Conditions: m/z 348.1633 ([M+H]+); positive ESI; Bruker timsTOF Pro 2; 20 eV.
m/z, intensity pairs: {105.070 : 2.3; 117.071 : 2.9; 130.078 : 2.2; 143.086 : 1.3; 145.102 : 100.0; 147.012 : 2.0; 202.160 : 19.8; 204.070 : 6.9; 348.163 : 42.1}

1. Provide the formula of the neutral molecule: C19H25NO3S
2. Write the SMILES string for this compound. Cc1ccccc1C1CC(N(C(=O)C2CCS(=O)(=O)C2)C2CC2)C1
